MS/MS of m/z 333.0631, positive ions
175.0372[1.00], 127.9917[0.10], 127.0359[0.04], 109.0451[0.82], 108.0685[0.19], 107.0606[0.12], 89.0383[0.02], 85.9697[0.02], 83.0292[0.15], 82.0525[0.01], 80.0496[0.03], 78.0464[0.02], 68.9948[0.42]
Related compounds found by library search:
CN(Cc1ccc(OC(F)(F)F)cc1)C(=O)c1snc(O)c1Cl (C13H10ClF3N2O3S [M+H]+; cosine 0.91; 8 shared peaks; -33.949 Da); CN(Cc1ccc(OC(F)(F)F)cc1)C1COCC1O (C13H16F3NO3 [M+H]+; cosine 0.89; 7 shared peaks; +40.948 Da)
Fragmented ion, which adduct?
[M+H]+
Formulas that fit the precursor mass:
C12H11F3N4O2S (+1.0 ppm), C17H8N4O4 (+3.8 ppm), C15H10F2N4OS (+4.5 ppm), C12H23Cl2O2PS (+7.5 ppm); 100 CHNOPSFCl formulas within 10 ppm
Composition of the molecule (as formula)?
C12H11F3N4O2S
Major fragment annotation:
175.0372 C8H6F3O+; 127.9917 C3H2N3OS+; 127.0359 C7H5F2+; 68.9948 CF3+
Tentative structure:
FC(F)(F)Oc1ccc(CN(C)C(=O)Nc2nncs2)cc1
MS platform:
Bruker timsTOF Pro 2
Energy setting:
60 eV
Collision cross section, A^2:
165.9
